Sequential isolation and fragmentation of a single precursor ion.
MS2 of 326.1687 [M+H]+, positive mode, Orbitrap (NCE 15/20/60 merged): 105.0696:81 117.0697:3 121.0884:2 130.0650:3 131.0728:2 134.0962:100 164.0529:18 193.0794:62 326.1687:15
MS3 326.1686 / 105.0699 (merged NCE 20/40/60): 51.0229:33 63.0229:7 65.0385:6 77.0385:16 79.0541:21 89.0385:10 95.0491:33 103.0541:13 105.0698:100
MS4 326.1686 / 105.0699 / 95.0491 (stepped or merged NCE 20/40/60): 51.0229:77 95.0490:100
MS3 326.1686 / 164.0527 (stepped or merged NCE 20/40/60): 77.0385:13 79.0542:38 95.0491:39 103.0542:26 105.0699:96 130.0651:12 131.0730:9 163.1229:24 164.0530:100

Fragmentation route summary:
C19H24N3S+, minus C11H15N3S gives C8H9+
C19H24N3S+, minus C10H14N2 gives C9H10NS+
Candidate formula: C19H23N3S
Tentative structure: Cc1cccc(N2CN(CCc3ccccc3)CNC2=S)c1C
